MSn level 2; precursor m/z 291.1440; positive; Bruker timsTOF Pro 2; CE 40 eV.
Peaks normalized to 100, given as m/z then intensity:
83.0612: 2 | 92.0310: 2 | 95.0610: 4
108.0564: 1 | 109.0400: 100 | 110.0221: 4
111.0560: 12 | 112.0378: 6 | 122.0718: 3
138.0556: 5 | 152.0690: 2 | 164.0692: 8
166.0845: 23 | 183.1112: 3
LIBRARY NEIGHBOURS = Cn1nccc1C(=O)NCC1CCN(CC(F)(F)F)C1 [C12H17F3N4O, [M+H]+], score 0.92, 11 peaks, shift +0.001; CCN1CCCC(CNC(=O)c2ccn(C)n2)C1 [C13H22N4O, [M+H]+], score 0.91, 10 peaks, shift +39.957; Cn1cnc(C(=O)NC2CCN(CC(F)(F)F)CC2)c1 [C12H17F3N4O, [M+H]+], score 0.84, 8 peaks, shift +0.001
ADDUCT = [M+H]+
FORMULA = C12H17F3N4O
SMILES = Cc1cc(C(=O)NCC2CCN(CC(F)(F)F)C2)n[nH]1
